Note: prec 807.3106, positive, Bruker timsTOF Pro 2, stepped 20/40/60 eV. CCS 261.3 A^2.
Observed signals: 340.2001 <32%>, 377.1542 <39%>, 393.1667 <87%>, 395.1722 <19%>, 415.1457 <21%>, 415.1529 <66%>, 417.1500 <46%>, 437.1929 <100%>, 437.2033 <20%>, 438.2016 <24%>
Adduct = [2M+Na]+
Formula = C19H25ClN4O3
Precursor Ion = C38H50Cl2N8NaO6+
